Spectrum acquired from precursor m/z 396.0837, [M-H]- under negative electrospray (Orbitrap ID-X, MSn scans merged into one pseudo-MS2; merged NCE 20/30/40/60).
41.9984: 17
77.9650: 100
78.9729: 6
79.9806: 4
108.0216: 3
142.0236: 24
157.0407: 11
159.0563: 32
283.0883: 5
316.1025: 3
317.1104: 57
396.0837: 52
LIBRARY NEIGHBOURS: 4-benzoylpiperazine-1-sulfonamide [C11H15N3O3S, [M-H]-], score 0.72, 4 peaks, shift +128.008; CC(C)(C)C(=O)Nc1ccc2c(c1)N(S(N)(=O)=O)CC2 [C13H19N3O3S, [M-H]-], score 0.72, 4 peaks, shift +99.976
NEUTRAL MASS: 397.0908
CANDIDATE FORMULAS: C17H17F2N3O4S (+0.5 ppm), C13H21Cl2N5O5 (-2.5 ppm), C14H24ClN3O4S2 (+3.3 ppm), C19H19Cl2F2N3 (-3.6 ppm), C11H20Cl2F3N5O3 (+3.6 ppm); 90 CHNOPSFCl formulas within 5 ppm
FORMULA: C17H17F2N3O4S
SMILES: COc1ccc(C(F)(F)C(=O)Nc2ccc3c(c2)N(S(N)(=O)=O)CC3)cc1
